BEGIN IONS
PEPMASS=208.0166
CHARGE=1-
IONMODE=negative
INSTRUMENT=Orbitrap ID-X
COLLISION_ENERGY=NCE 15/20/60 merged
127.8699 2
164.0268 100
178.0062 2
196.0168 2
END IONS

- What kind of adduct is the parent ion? [M-H]-
- If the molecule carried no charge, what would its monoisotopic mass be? 209.0244
- Which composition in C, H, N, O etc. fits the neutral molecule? C10H8ClNO2
- Elemental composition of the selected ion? C10H7ClNO2-
- Assigned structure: O=C(O)Cc1cc2cc(Cl)ccc2[nH]1
